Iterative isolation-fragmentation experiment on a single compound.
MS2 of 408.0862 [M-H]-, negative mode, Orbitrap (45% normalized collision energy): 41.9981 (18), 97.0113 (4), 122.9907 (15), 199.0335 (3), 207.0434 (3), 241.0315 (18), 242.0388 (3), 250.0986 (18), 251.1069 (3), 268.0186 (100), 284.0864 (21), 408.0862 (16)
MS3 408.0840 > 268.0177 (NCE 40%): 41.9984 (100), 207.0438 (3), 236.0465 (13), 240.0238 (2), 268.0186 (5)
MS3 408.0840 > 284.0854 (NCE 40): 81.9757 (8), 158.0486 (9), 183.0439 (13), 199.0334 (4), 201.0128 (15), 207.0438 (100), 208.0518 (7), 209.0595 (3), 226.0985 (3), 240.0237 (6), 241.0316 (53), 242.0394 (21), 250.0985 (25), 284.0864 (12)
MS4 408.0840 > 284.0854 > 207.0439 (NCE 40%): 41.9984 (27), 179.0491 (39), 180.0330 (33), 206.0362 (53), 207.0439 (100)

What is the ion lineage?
C21H18N3O2S2- -(C8H12S)-> C13H6N3O2S-
C21H18N3O2S2- -(C6H4OS)-> C15H14N3OS-
MolecularFormula:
C21H19N3O2S2
Which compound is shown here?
N-(6-isopropyl-5-oxo-5,6-dihydropyrido[2,3-b][1,5]benzothiazepin-9-yl)-2-(3-thienyl)acetamide
Best-matching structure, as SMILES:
CC(C)N1C(=O)c2cccnc2Sc2cc(NC(=O)Cc3ccsc3)ccc21
